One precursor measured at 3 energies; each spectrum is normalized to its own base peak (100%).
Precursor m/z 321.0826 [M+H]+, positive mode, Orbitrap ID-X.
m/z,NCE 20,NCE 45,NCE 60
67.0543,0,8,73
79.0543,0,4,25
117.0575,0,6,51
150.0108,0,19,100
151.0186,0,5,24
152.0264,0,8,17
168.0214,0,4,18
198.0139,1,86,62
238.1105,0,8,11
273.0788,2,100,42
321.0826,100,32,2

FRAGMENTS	273.0788 C15H14ClN2O+; 238.1105 C15H14N2O+
FORMULA	C16H17ClN2OS
SMILES	C1CCCc2nc(SC)n(-c3cccc(Cl)c3C)c(=O)c21
NAME	3-(3-chloro-2-methylphenyl)-2-(methylsulfanyl)-3,4,5,6,7,8-hexahydroquinazolin-4-one
